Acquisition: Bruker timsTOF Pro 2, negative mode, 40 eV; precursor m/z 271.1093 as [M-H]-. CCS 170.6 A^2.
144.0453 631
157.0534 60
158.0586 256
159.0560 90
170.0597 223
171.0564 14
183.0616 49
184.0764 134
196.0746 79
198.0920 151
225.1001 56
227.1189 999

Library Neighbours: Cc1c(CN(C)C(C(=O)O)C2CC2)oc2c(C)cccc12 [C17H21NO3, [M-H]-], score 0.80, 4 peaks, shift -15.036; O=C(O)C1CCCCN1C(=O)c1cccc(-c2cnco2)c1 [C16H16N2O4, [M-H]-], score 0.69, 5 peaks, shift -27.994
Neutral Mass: 272.1161
Candidate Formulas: C8H22ClN4O2P (-1.2 ppm), C15H16N2O3 (+1.8 ppm), C13H18F2N2S (+2.6 ppm), C9H18F2N2O5 (-6.6 ppm); 28 CHNOPSFCl formulas within 10 ppm
Formula: C15H16N2O3
Precursor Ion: C15H15N2O3-
Fragments: 227.1189 C14H15N2O-, 198.0920 C13H12NO-, 184.0764 C12H10NO-, 170.0597 C11H8NO-, 144.0453 C9H6NO-
Rdbe: 9
Groups: carboxylic acid; phenol; benzene ring; pyridine; piperidine
Smiles: O=C(O)C1CCN(c2ccc3cccc(O)c3n2)CC1
